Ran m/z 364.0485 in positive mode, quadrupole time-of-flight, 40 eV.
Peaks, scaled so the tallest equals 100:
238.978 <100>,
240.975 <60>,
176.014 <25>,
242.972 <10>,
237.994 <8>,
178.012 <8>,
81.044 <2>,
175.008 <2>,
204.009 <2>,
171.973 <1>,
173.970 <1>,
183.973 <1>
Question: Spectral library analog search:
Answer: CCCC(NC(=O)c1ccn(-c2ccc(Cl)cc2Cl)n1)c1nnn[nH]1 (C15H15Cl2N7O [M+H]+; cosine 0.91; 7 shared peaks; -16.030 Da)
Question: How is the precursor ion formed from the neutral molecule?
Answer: [M+H]+
Question: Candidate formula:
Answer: C14H11Cl2N7O
Question: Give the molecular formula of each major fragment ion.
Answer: 238.978 C10H5Cl2N2O+, 237.994 C10H6Cl2N3+
Question: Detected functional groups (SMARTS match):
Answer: amide; benzene ring; pyrazole; aryl chloride
Question: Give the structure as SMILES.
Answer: O=C(NC1(c2nnn[nH]2)CC1)c1ccn(-c2ccc(Cl)cc2Cl)n1
